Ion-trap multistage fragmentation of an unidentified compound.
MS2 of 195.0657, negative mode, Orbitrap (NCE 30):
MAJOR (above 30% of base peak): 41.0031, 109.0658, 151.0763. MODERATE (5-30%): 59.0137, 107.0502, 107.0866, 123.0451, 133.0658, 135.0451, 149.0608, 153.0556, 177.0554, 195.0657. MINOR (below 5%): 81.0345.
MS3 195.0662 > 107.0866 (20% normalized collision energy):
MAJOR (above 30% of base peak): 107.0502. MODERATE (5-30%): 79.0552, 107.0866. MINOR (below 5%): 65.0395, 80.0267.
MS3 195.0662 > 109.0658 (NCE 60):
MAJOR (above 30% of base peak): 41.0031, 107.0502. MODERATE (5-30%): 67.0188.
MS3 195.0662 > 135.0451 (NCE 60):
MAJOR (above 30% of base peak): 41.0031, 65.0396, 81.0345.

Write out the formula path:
C10H11O4- -(C2O4)-> C8H11-
C10H11O4- -(C3H2O3)-> C7H9O-
C10H11O4- -(C2H4O2)-> C8H7O2-
1. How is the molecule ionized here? [M-H]-
2. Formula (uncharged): C10H12O4
3. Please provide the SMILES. Cc1oc(=O)ccc1CCCC(=O)O
